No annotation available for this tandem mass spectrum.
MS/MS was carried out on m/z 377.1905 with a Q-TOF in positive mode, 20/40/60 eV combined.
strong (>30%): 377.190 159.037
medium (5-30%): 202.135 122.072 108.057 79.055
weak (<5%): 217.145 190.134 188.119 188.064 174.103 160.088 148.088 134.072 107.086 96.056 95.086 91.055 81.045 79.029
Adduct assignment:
[M+H]+
Deduce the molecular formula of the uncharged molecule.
C18H22F2N6O
Enter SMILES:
Cn1nc(C(=O)N2CCC3(CCCN(c4ncccn4)C3)C2)cc1C(F)F
